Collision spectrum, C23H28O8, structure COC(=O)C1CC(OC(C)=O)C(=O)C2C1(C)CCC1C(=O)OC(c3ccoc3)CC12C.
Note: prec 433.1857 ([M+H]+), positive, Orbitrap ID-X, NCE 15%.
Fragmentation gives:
373.164(1.00) (C21H25O6+)|287.055(0.26)|313.143(0.16) (C19H21O4+)|355.154(0.15) (C21H23O5+)
